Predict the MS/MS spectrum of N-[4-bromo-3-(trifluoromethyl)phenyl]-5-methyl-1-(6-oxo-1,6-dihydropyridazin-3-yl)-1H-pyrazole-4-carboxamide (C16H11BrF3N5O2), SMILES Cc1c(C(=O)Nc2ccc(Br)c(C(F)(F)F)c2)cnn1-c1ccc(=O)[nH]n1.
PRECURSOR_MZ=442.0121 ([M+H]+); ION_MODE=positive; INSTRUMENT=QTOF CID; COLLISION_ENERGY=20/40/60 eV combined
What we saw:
203.0569/100 [C9H7N4O2+] 442.0134/44 [C16H12BrF3N5O2+] 148.0512/13 245.9364/9 [C8H3BrF2NO+] 146.0483/8 136.0514/8 422.0071/7 [C16H11BrF2N5O2+] 177.0767/6 [C8H9N4O+] 108.0563/5 109.0401/2 [C5H5N2O+] 175.0617/2 [C8H7N4O+] 162.0303/2
Ion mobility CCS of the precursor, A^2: 196.4
